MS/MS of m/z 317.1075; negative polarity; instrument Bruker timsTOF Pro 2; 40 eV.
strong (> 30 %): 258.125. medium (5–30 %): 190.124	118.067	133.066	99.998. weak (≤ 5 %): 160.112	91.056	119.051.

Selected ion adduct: [M-H]-
Composition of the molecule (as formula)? C15H18N4O2S
SMILES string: CC1(C)COC(c2ccccc2)CN1C(=O)Nc1nncs1
